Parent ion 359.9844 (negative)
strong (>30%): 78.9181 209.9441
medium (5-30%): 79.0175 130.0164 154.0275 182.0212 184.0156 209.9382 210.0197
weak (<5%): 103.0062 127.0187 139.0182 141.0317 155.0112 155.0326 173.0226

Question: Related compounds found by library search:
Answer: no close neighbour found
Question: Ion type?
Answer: [M-H]-
Question: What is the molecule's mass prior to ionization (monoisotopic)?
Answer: 360.9923
Question: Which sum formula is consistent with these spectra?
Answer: C12H8BrN7O2
Question: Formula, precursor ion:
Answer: C12H7BrN7O2-
Question: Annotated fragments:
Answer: 130.0164 C5N5-; 78.9181 Br-
Question: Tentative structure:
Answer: Cn1cc(-c2noc(-c3cc(Br)cc4[nH]c(=O)[nH]c34)n2)nn1
Question: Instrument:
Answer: Bruker timsTOF Pro 2
Question: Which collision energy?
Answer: 60 eV
Question: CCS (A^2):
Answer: 185.7
